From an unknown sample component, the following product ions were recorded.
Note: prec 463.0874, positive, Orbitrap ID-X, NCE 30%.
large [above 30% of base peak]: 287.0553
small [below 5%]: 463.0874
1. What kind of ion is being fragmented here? [M+H]+
2. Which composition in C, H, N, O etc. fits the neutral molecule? C21H18O12
3. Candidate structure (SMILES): O=C(O)C1OC(Oc2cc(-c3cc(=O)c4c(O)cc(O)cc4o3)ccc2O)C(O)C(O)C1O
4. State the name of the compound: Luteolin 3'-o-glucuronide
